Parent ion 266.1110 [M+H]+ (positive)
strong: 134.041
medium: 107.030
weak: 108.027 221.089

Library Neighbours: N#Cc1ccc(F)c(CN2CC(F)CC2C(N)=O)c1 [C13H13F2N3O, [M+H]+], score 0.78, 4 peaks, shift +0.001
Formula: C13H13F2N3O
Precursor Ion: C13H14F2N3O+
Smiles: N#Cc1cc(CN2CC(F)CC2C(N)=O)ccc1F
Instrument: Bruker timsTOF Pro 2
Collision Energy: 40 eV
Ccs: 161.0
